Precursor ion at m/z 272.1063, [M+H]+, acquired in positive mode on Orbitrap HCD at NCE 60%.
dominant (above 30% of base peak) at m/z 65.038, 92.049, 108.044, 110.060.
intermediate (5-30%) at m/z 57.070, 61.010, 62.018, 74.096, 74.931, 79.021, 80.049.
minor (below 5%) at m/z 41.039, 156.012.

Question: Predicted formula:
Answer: C11H17N3O3S
Question: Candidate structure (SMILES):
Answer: CCCCNC(=O)NS(=O)(=O)c1ccc(N)cc1
Question: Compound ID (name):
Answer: Carbutamide
